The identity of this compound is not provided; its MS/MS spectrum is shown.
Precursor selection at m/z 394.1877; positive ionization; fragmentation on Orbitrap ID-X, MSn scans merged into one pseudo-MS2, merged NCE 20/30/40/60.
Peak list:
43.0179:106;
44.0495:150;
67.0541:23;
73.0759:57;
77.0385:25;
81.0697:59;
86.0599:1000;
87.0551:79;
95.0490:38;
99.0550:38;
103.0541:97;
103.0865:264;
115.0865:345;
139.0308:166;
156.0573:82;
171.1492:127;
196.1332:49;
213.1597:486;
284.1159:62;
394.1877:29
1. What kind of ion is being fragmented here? [M+H]+
2. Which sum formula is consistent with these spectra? C20H28ClN3O3
3. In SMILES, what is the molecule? CC(=O)N1CCN(C(=O)NCCc2ccc(Cl)cc2)CCC12CCOCC2
